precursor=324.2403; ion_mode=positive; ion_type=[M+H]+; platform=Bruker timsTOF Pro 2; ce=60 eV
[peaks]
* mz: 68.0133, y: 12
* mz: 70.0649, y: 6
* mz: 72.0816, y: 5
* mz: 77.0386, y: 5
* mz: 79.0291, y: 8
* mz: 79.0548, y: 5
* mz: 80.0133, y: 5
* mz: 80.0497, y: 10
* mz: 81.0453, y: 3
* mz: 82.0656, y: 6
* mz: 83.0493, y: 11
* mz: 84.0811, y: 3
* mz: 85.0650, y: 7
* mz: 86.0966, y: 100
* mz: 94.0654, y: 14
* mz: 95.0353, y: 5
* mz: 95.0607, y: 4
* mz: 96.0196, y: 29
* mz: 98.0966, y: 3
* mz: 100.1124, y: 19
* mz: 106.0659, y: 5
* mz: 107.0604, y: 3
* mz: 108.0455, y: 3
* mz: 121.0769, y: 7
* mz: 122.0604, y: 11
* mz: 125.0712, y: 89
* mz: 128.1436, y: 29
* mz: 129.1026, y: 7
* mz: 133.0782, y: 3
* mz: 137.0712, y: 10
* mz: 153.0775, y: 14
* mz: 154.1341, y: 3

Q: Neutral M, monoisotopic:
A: 323.2321
Q: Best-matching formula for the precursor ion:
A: C16H30N5O2+
Q: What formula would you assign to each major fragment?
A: 153.0775 C6H9N4O+; 128.1436 C8H18N+; 125.0712 C6H9N2O+; 100.1124 C6H14N+; 96.0196 C3H2N3O+; 94.0654 C6H8N+; 86.0966 C5H12N+; 68.0133 C3H2NO+
Q: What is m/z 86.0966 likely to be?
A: C5H12N+
Q: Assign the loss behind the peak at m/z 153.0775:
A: C10H21NO
Q: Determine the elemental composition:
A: C16H29N5O2
Q: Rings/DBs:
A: 5
Q: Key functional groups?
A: amide, tertiary amine
Q: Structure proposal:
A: C1COCCC1n1cc(C(=O)NC(C)CN(CC)CCC)nn1
